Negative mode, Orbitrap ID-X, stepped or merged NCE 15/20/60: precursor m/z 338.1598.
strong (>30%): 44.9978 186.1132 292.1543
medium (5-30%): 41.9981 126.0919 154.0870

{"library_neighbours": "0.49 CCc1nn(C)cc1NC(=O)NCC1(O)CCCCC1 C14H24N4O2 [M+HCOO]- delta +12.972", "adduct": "[M+HCOO]-", "neutral_mass": "293.1627", "formula": "C16H23NO4", "fragments": "292.1543 C16H22NO4-, 186.1132 C9H16NO3-, 154.0870 C8H12NO2-, 126.0919 C7H12NO-, 44.9978 CHO2-, 41.9981 CNO-", "neutral_losses": "CH2O2 (formic acid from the adduct) to 292.1543", "smiles": "CCCCCC(=O)NC(Cc1ccc(O)cc1)C(=O)OC", "name": "Defensamide"}
